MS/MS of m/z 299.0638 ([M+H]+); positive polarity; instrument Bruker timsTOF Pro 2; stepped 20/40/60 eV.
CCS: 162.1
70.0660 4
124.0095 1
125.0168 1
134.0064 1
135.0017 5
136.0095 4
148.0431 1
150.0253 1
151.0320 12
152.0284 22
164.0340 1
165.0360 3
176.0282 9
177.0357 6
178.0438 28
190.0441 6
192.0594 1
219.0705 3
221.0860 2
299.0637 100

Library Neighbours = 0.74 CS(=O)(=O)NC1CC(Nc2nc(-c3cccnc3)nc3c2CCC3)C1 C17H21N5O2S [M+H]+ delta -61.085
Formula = C11H14N4O2S2
Fragments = 178.0438 C8H8N3S+, 176.0282 C8H6N3S+, 152.0284 C6H6N3S+
Smiles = CS(=O)(=O)N1CCC(Nc2ncnc3sccc23)C1
